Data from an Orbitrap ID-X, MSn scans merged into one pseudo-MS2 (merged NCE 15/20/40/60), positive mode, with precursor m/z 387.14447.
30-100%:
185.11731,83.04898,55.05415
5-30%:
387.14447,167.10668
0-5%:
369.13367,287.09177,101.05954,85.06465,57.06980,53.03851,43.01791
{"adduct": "[M+H]+", "neutral_mass": "386.1366", "formula": "C21H22O7", "fragments": "369.13367 C21H21O6+, 185.11731 C10H17O3+, 167.10668 C10H15O2+, 83.04898 C5H7O+, 55.05415 C4H7+", "np_class": "Shikimates and Phenylpropanoids / Coumarins", "smiles": "CC=C(C)C(=O)OC(COc1c2ccoc2cc2oc(=O)ccc12)C(C)(C)O", "name": "Ostruthol", "main_genus": "Angelica"}
